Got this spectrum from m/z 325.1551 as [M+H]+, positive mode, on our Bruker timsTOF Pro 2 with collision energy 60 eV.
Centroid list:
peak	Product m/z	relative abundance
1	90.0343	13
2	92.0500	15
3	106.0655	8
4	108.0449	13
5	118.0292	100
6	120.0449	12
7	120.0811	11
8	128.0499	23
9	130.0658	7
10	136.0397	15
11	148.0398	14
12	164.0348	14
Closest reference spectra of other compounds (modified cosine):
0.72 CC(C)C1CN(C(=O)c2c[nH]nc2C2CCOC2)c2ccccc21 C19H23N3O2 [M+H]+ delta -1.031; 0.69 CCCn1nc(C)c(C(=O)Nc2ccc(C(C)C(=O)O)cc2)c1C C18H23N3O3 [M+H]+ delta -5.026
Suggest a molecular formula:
C19H20N2O3
Which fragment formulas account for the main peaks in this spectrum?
128.0499 C9H6N+, 118.0292 C7H4NO+, 92.0500 C6H6N+
Structure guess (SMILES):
Cc1c(C(=O)O)cncc1C(=O)N1CCCC(C)c2ccccc21
